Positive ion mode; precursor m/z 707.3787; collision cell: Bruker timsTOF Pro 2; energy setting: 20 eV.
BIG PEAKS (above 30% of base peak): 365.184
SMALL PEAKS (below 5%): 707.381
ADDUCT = [2M+Na]+
FORMULA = C20H26N2O3
FRAGMENTS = 365.184 C20H26N2NaO3+
